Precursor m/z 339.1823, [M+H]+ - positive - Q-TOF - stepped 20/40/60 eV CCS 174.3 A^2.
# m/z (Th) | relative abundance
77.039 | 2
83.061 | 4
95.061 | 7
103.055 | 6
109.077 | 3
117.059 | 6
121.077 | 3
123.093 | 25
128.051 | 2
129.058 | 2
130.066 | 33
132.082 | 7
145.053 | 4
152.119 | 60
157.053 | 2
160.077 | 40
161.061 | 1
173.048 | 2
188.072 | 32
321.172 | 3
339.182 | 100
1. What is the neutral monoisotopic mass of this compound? 338.1743
2. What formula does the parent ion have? C19H23N4O2+
3. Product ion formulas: 188.072 C11H10NO2+; 160.077 C10H10NO+; 152.119 C8H14N3+; 132.082 C9H10N+; 130.066 C9H8N+; 123.093 C7H11N2+; 117.059 C8H7N+; 95.061 C5H7N2+
4. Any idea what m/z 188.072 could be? C11H10NO2+
5. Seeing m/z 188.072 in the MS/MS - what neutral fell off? C8H13N3
6. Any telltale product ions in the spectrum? 130.066 = indolylmethyl (quinolinium)
7. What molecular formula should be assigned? C19H22N4O2
8. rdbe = 11
9. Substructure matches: amide, methoxy, benzene ring, indole, pyrrolidine, imidazole
10. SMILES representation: COc1cccc2[nH]cc(CC(=O)N3CCC(c4nccn4C)C3)c12
